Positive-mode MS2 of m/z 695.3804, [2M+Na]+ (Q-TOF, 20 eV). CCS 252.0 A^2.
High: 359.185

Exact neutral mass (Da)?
336.1950
Q: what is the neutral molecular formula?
C20H24N4O
Annotate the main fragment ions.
359.185 C20H24N4NaO+
